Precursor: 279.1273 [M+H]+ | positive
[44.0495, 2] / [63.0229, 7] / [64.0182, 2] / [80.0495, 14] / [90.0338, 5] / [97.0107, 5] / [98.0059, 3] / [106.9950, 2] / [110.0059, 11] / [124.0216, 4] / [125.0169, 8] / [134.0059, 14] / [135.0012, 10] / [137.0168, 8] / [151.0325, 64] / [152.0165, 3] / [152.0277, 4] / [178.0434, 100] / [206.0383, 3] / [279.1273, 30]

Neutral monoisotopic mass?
278.1201
Empirical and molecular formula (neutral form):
C13H18N4OS
What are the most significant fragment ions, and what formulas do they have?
178.0434 C8H8N3S+, 135.0012 C6H3N2S+, 80.0495 C5H6N+
Canonical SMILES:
CC(Nc1ncnc2ccsc12)C(=O)NC(C)(C)C
Instrument:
Orbitrap ID-X, MSn scans merged into one pseudo-MS2
Collision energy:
stepped or merged NCE 20/30/40/45/60
